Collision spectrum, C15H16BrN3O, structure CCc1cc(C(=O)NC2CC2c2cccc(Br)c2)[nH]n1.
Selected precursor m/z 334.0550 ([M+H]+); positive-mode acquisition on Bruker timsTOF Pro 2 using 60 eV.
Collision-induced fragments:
mz:
67.0290 80.0372 108.0326 115.0542 116.0623 123.0558
I:
3 2 9 11 12 100
annotation:
[C3H3N2+] [C4H4N2+] [C5H4N2O+] [C9H7+] [C9H8+] [C6H7N2O+]
Ion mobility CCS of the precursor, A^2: 166.7
